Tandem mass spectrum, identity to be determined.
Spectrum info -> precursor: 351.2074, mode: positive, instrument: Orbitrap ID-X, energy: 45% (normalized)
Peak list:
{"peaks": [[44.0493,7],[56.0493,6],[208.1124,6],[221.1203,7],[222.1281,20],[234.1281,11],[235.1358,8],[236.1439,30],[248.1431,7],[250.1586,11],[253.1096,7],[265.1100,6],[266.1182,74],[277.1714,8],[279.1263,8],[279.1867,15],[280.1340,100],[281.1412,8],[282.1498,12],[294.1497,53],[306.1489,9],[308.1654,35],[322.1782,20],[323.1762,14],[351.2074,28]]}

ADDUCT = [M+H]+
FORMULA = C22H26N2O2
NP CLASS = Alkaloids / Tryptophan alkaloids
NAME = vinpocetine
SMILES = CCOC(=O)C1=CC2(CC)CCCN3CCc4c(n1c1ccccc41)C32
REPORTED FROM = Catharanthus roseus
